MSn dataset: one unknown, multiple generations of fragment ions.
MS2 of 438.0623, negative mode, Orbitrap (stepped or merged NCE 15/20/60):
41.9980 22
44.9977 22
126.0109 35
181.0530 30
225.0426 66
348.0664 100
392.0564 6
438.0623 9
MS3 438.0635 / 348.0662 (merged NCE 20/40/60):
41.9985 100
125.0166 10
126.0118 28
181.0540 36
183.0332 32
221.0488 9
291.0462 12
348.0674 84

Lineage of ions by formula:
C19H18Cl2N3O5-, minus C2H2O4 gives C17H16Cl2N3O-
adduct	[M+HCOO]-
formula	C18H17Cl2N3O3
smiles	O=C(NCc1ccc(Cl)cc1)NCC1CN(c2ccc(Cl)cc2)C(=O)O1
